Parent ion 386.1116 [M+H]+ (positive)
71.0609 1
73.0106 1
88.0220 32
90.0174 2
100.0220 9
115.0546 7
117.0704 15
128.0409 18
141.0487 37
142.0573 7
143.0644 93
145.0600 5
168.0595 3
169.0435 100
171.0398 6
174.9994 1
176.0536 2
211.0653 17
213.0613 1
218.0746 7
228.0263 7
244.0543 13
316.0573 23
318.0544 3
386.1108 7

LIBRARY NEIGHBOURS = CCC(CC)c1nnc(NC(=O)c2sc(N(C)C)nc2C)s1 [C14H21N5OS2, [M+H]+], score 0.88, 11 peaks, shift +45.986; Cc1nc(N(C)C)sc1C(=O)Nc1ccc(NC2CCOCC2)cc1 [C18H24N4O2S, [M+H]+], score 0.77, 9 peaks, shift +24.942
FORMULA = C18H19N5OS2
FRAGMENTS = 169.0435 C7H9N2OS+, 143.0644 C6H11N2S+, 141.0487 C6H9N2S+
GROUPS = amide; benzene ring; thiazole
SMILES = Cc1nc(N(C)C)sc1C(=O)Nc1nnc(C2(c3ccccc3)CC2)s1
INSTRUMENT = Bruker timsTOF Pro 2
COLLISION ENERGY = 40 eV
CCS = 199.9
